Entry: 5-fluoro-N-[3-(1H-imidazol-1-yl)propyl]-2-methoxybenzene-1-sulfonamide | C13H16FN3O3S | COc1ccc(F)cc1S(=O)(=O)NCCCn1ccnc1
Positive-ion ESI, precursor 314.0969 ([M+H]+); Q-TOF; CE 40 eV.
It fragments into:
strong (>30%): 189.002 97.046 95.030
medium (5-30%): 141.036 77.039 125.041 113.041
CCS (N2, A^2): 167.5
